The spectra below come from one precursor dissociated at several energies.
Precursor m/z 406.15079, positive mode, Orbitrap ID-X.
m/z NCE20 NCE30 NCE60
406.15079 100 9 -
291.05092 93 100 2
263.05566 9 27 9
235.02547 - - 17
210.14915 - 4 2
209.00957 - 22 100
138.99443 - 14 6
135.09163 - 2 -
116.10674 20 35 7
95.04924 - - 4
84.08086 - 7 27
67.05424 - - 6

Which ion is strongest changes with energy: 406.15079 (C18H24ClF3N3O2+) at the low end, 209.00957 (C7H5ClF3N2+) at the high end.
- What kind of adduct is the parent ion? [M+H]+
- Write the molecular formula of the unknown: C18H23ClF3N3O2
- Translate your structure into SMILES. COC1CCCN(C(=O)C2CCN(c3ncc(C(F)(F)F)cc3Cl)CC2)C1
